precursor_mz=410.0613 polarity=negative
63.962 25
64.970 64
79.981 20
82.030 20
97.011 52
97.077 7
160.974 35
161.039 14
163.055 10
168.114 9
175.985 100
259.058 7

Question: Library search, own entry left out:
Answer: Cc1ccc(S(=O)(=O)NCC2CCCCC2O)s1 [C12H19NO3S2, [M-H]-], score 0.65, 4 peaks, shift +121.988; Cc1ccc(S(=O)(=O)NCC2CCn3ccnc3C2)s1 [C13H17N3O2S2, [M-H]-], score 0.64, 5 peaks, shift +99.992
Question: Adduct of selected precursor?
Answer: [M+Cl]-
Question: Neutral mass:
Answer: 375.0923
Question: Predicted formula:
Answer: C14H21N3O5S2
Question: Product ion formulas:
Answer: 175.985 C5H6NO2S2-, 97.011 C5H5S-, 64.970 HO2S-
Question: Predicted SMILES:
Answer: O=S(=O)(c1cc(C(=O)O)sc1C)N1CCN(CC(=O)NCC)CC1
Question: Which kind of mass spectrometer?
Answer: Orbitrap ID-X
Question: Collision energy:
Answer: NCE 60
